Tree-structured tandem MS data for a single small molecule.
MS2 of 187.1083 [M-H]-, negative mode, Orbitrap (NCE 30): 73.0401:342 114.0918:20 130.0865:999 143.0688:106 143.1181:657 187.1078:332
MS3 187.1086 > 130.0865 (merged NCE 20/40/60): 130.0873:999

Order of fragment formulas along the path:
C8H15N2O3- -(C2H3NO)-> C6H12NO2-
FORMULA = C8H16N2O3
SMILES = CC(C)CC(NC(=O)CN)C(=O)O
NAME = Glycyl-L-leucine
